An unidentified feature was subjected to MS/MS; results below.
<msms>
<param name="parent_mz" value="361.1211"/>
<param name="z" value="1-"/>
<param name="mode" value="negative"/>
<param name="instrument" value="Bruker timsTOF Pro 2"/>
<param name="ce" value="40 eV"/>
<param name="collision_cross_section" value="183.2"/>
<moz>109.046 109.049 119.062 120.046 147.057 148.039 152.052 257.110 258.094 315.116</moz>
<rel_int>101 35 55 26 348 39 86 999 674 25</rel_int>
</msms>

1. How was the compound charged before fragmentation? [M+HCOO]-
2. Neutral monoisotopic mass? 316.1223
3. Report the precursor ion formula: C18H18FN2O5-
4. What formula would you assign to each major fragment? 258.094 C15H13FNO2-; 257.110 C15H14FN2O-; 109.046 C7H6F-
5. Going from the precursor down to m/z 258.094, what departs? C3H5NO3
6. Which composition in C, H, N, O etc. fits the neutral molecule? C17H17FN2O3
7. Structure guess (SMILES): Cc1cc(C(=O)NCc2cccc(OCC(N)=O)c2)ccc1F
8. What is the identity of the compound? N-{[3-(carbamoylmethoxy)phenyl]methyl}-4-fluoro-3-methylbenzamide
